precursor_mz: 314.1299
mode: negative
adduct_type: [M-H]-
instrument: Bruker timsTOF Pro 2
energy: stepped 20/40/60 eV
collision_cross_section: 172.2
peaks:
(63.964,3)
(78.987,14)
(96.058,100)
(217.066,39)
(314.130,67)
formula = C12H21N5O3S
smiles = n1(C2CCCN(C(=O)CNS(C)(=O)=O)C2)nc(C)nc1C
